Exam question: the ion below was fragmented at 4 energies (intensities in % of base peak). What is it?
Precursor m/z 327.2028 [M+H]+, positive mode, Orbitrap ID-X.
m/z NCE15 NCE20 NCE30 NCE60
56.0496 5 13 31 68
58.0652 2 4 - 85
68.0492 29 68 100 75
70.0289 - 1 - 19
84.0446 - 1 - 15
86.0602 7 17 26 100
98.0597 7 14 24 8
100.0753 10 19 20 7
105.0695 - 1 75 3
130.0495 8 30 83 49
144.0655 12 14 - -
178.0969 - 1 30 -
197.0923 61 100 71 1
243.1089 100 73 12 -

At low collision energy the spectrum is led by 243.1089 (C9H15N4O4+); at high energy, 86.0602 (C4H8NO+) takes over.
Question: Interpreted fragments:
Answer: 243.1089 C9H15N4O4+; 144.0655 C6H10NO3+; 130.0495 C5H8NO3+; 100.0753 C5H10NO+; 98.0597 C5H8NO+; 86.0602 C4H8NO+; 84.0446 C4H6NO+; 70.0289 C3H4NO+
Question: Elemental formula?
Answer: C15H26N4O4
Question: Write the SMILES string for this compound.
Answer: CC(C)CC(C)OC(=O)N1CCOC(Cn2cc(CO)nn2)C1
